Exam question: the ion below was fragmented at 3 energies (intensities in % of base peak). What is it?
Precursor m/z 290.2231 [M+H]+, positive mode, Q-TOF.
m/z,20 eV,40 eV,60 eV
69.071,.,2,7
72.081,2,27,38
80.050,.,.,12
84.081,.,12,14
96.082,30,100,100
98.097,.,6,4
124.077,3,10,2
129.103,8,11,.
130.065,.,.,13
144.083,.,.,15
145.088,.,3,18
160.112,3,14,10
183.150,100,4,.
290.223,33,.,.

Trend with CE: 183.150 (C10H19N2O+) dominant early, 96.082 (C6H10N+) dominant late.
1. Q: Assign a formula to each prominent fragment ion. 183.150 C10H19N2O+, 160.112 C11H14N+, 145.088 C10H11N+, 144.083 C10H10N+, 130.065 C9H8N+, 129.103 C6H13N2O+, 124.077 C7H10NO+, 96.082 C6H10N+
2. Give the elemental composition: C17H27N3O
3. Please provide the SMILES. CCCNC(=O)CN1CCC(Nc2ccc(C)cc2)CC1
